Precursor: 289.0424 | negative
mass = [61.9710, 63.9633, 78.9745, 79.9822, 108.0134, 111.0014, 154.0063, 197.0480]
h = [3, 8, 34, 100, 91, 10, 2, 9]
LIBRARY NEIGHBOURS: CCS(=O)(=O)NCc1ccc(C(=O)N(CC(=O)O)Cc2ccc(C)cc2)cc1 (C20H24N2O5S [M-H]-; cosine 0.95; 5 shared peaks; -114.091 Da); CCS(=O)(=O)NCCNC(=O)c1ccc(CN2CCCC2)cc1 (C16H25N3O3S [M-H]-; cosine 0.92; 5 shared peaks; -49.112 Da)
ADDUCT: [M-H]-
FORMULA: C11H15ClN2O3S
FRAGMENTS: 108.0134 C2H6NO2S-; 79.9822 H2NO2S-; 78.9745 HNO2S-
GROUPS: amide, sulfonamide, benzene ring, aryl chloride
SMILES: CCS(=O)(=O)NCCNC(=O)c1ccc(Cl)cc1
INSTRUMENT: Bruker timsTOF Pro 2
COLLISION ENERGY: 40 eV
CCS: 164.4
